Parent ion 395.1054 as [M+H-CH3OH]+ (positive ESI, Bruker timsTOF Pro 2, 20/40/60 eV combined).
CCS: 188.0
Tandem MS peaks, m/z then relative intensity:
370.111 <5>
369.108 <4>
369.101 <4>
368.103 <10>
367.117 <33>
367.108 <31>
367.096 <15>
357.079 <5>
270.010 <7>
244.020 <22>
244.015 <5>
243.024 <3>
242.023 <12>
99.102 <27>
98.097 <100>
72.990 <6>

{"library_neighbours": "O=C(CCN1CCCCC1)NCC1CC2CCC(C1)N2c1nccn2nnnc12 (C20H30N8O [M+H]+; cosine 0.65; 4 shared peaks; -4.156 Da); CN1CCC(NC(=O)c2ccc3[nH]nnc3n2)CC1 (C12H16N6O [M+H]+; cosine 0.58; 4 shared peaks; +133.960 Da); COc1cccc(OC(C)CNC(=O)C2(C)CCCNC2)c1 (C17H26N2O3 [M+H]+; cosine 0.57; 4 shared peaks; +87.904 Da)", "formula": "C20H21F3N2O3S", "neutral_losses": "CO (carbon monoxide) to 367.108", "smiles": "COC(=O)C1(NC(=O)Cc2csc(-c3ccc(C(F)(F)F)cc3)n2)CCCCC1"}
